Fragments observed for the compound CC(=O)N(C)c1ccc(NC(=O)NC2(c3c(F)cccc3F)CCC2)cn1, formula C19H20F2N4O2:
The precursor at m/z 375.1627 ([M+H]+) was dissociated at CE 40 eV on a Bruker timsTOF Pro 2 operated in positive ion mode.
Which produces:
m/z (Th), int (%), label
109.064, 2, 
122.072, 2, 
124.087, 15, C6H10N3+
127.036, 38, C7H5F2+
135.043, 3, 
139.036, 4, C8H5F2+
147.061, 2, C10H8F+
150.067, 100, 
166.098, 3, C8H12N3O+
167.067, 30, C10H9F2+
167.093, 11, C7H11N4O+
192.077, 46, C9H10N3O2+
209.104, 5, C9H13N4O2+
Ion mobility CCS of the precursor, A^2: 188.9
